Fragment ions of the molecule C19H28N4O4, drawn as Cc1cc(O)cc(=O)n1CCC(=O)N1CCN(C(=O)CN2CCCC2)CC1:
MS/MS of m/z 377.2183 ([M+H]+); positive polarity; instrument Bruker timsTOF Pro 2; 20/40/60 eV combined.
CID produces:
377.219 999 C19H29N4O4+
84.082 429 C5H10N+
126.056 312 C6H8NO2+
180.066 169 C9H10NO3+
252.171 149 C13H22N3O2+
198.161 102 C10H20N3O+
